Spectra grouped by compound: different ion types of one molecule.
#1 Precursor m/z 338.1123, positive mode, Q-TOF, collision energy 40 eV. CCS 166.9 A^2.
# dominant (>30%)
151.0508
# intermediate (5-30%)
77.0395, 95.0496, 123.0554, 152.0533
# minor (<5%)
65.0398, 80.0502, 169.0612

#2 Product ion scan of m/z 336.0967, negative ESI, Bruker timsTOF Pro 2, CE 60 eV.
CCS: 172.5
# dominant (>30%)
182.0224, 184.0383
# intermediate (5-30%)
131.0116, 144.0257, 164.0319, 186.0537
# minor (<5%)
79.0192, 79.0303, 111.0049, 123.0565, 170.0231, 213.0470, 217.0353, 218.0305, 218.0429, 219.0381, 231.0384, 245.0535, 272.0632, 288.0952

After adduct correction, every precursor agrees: 337.1050 from 338.1123 as [M+H]+, 337.1040 from 336.0967 as [M-H]-.
Formula	C16H14F3N3O2
Fragments	from the [M+H]+ precursor, 151.0508 C7H7N2O2+, 123.0554 C6H7N2O+
Smiles	Cc1n[nH]c(=O)c(C(=O)N2CCCc3c2cc(F)c(F)c3F)c1C
